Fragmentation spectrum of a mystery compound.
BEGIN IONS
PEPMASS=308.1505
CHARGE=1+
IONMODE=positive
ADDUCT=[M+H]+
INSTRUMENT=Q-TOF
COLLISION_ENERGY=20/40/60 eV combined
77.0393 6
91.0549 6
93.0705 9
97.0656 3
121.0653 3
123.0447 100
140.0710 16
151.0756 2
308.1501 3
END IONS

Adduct [M+H]+ -> M = 308.1505 - 1.0073 = 307.1432 Da
Of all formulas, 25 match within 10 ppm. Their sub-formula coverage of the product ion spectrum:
C9H21N7O3S +1.8 ppm, 100%
C14H18FN5O2 -4.0 ppm, 100%
C16H21NO5 +4.1 ppm, 100%
Result: C16H21NO5 (+4.1 ppm, RDBE 7). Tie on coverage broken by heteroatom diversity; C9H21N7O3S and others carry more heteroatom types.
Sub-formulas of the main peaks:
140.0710 C7H10NO2+, loss of C9H12O3
123.0447 C7H7O2+, loss of C9H15NO3
93.0705 C7H9+, loss of C9H13NO5
91.0549 C7H7+, loss of C9H15NO5
77.0393 C6H5+, loss of C10H17NO5
Substructure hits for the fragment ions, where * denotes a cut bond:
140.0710 *NC(=O)c1c(C)coc1C
123.0447 *C(=O)c1c(C)coc1C
Everything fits N(C(=O)c1c(C)coc1C)C1CCOC2(C1)CC(C(=O)O)C2, a C16H21NO5 molecule.
